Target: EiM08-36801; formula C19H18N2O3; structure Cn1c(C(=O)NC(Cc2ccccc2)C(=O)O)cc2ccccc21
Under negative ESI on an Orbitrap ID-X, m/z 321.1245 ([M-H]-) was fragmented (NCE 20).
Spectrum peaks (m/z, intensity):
strong: 130.0652 [C9H8N-]; 277.1328 [C18H17N2O-]; 321.1224 [C19H17N2O3-]
medium: 41.9980 [CNO-]; 91.0545 [C7H7-]; 147.0440 [C9H7O2-]; 173.0707 [C10H9N2O-]; 174.0547 [C10H8NO2-]; 186.0784 [C11H10N2O-]
weak: 116.0497 [C8H6N-]; 146.0601 [C9H8NO-]; 185.0706 [C11H9N2O-]
